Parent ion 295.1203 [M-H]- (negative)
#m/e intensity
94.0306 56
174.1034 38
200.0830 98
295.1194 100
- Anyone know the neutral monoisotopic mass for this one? 296.1273
- Which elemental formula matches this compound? C16H16N4O2
- Putative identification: N-[3-(1H-1,3-benzodiazol-2-yl)propyl]-6-hydroxypyridine-3-carboxamide
- Predicted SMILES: O=C(NCCCc1nc2ccccc2[nH]1)c1ccc(O)nc1
- Which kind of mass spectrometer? Bruker timsTOF Pro 2
- Which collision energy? 20 eV
- CCS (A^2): 166.0
